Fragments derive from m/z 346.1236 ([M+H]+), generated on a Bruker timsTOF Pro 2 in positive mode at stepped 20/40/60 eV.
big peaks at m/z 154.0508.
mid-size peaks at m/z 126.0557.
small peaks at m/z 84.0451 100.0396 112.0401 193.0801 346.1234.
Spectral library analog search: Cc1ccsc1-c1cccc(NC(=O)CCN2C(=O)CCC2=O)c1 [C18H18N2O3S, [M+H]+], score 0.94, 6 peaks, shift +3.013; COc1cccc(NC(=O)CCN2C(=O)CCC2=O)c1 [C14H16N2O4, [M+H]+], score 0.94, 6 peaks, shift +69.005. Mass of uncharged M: 345.1147. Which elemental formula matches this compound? C17H19N3O3S. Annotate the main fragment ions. 154.0508 C7H8NO3+; 126.0557 C6H8NO2+; 112.0401 C5H6NO2+. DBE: 10. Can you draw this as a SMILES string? C(CC(=O)NCC(C)c1nc2ccccc2s1)N1C(=O)CCC1=O. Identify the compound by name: N-[2-(1,3-benzothiazol-2-yl)propyl]-3-(2,5-dioxopyrrolidin-1-yl)propanamide.
